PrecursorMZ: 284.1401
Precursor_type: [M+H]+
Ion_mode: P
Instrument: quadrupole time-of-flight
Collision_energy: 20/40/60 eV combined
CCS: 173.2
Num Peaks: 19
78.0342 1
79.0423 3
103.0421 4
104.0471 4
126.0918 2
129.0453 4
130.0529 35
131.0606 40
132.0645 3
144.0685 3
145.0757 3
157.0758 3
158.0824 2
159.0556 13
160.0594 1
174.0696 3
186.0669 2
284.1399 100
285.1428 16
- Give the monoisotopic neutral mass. 283.1321
- Formula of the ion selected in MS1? C16H18N3O2+
- Assign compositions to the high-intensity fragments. 159.0556 C9H7N2O+, 131.0606 C8H7N2+, 130.0529 C8H6N2+, 129.0453 C8H5N2+, 103.0421 C7H5N+
- Fragment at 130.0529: C8H6N2+
- For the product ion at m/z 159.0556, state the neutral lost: C7H11NO
- Proposed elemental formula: C16H17N3O2
- DBE: 10
- Identify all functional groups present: amide, pyridine
- Report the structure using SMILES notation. O=C(c1cnc2cnccc2c1)N1CCOCC2(CC2)C1
